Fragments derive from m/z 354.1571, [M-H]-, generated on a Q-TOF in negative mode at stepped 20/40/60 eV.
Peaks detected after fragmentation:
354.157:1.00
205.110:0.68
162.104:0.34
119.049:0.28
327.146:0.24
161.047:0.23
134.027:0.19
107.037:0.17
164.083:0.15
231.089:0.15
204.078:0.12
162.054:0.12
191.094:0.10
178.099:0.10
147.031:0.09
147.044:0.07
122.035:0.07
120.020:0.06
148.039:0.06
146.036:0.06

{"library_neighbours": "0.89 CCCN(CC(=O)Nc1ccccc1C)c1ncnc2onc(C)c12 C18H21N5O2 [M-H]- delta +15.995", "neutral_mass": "355.1644", "formula": "C18H21N5O3", "fragments": "231.089 C11H11N4O2-, 205.110 C10H13N4O-, 204.078 C10H10N3O2-, 191.094 C9H11N4O-, 161.047 C7H5N4O-, 147.044 C9H7O2-, 147.031 C6H3N4O-, 119.049 C8H7O-", "smiles": "CCCN(CC(=O)Nc1ccccc1OC)c1ncnc2onc(C)c12"}
